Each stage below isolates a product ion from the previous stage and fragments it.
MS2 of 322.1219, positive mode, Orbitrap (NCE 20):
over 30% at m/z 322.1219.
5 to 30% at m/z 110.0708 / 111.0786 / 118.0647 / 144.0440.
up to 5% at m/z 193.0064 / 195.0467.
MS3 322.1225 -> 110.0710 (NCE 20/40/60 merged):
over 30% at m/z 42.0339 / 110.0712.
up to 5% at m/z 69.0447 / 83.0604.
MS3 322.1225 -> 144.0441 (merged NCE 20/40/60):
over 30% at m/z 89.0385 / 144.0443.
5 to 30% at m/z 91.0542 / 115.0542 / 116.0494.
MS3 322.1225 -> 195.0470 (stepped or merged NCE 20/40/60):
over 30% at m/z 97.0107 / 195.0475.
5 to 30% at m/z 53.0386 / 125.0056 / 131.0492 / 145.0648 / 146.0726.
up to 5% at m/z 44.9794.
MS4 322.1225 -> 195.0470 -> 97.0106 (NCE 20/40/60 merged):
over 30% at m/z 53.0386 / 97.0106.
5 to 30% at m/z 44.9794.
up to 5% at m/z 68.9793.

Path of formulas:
C15H20N3O3S+ -(C10H12O3S)-> C5H8N3+
C15H20N3O3S+ -(C5H9N3O)-> C10H11O2S+ -(C5H6O2)-> C5H5S+
adduct: [M+H]+
formula: C15H19N3O3S
smiles: Cc1n[nH]c(C)c1NS(=O)(=O)c1ccc2c(c1)CC(C)(C)O2
